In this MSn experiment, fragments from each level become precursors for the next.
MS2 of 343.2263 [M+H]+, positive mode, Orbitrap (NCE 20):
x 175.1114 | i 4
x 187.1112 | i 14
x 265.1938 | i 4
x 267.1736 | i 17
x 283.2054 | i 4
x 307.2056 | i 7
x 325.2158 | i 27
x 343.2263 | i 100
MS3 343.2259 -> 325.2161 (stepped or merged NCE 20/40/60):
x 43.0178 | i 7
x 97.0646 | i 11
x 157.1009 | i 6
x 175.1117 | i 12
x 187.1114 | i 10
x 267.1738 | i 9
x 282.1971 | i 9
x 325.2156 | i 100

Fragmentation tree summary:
C22H31O3+ -(H2O)-> C22H29O2+
Formula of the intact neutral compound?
C22H30O3
Suggested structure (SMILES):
CC(=O)C1(O)CCC2C3C=C(C)C4=CC(=O)CCC4(C)C3CCC21C
What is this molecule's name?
megestrol
